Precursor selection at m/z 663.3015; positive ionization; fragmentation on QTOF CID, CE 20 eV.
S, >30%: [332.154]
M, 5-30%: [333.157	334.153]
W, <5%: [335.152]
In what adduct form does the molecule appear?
[2M+H]+
Monoisotopic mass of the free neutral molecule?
331.1467
Which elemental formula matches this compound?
C16H21N5OS
